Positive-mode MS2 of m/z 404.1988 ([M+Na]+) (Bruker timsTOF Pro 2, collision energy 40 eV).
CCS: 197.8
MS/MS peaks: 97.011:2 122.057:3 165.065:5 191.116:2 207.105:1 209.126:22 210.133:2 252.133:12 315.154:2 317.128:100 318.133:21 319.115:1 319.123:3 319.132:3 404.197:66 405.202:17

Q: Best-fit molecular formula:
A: C19H31N3O3S
Q: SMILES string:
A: c1(C(CC(C)C)NC(=O)N2CCCC(O)(CC(=O)N(C)C)C2)cccs1
Q: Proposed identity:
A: 3-[(dimethylcarbamoyl)methyl]-3-hydroxy-N-[3-methyl-1-(thiophen-2-yl)butyl]piperidine-1-carboxamide
